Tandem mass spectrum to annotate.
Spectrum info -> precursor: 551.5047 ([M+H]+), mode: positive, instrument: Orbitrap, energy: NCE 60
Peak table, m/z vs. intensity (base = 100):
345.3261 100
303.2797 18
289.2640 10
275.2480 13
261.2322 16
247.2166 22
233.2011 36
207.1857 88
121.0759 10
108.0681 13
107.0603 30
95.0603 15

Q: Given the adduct [M+H]+, what is the neutral mass? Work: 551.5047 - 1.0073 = 550.4974 Da.
How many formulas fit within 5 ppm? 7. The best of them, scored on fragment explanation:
C36H62N4 0.0 ppm, 100%
C26H60F2N10 +0.7 ppm, 3%
C33H63FN4O -2.1 ppm, 100%
C35H67ClN2 -3.4 ppm, 31%
Result: C36H62N4 (0.0 ppm, RDBE 8). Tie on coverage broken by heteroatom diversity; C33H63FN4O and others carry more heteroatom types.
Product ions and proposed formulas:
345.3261 C23H41N2+, loss of C13H22N2
303.2797 C20H35N2+, loss of C16H28N2
275.2480 C18H31N2+, loss of C18H32N2
261.2322 C17H29N2+, loss of C19H34N2
247.2166 C16H27N2+, loss of C20H36N2
233.2011 C15H25N2+, loss of C21H38N2
207.1857 C13H23N2+, loss of C23H40N2
107.0603 C6H7N2+, loss of C30H56N2
95.0603 C5H7N2+, loss of C31H56N2
What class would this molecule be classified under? Hydropyridines
Which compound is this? Octenidine, C36H62N4, SMILES CCCCCCCCN=c1ccn(CCCCCCCCCCn2ccc(=NCCCCCCCC)cc2)cc1.
